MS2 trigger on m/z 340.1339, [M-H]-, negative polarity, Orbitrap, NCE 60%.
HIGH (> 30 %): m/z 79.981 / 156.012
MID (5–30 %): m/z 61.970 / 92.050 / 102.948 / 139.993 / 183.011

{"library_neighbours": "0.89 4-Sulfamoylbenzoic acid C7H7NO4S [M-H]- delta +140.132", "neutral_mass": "341.1409", "formula": "C15H23N3O4S", "fragments": "183.011 C8H7O3S-; 92.050 C6H6N-; 79.981 H2NO2S-; 61.970 NOS-", "class": "Benzenoids > Benzene and substituted derivatives > Benzenesulfonamides", "groups": "amide, methoxy, tertiary amine, sulfonamide, benzene ring, pyrrolidine", "smiles": "CCN1CCCC1CNC(=O)c1cc(S(N)(=O)=O)ccc1OC", "name": "Levosulpiride"}
